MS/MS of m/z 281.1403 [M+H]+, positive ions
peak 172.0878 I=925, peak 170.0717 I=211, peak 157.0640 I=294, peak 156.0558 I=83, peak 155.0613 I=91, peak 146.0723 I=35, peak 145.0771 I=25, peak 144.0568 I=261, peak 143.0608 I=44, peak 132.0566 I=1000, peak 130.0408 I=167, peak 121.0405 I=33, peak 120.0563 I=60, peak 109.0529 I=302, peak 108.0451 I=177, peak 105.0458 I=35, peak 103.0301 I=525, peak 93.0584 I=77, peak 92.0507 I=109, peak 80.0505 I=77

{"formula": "C16H16N4O", "precursor_ion": "C16H17N4O+", "fragments": "172.0878 C10H10N3+; 170.0717 C10H8N3+; 144.0568 C8H6N3+; 132.0566 C7H6N3+; 103.0301 C6H3N2+", "rdbe": "11", "smiles": "N#Cc1ccc(N2CCC(OCc3ccncc3)C2)nc1", "instrument": "Bruker timsTOF Pro 2", "collision_energy": "40 eV", "ccs": "160.9"}
